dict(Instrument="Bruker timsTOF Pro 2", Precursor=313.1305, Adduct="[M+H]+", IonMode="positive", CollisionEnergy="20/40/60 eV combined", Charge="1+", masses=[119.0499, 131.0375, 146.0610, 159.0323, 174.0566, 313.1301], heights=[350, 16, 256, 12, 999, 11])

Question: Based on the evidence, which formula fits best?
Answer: C16H16N4O3
Question: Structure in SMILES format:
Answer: COc1ccc2[nH]c(C(=O)NCc3nnc(C4CC4)o3)cc2c1
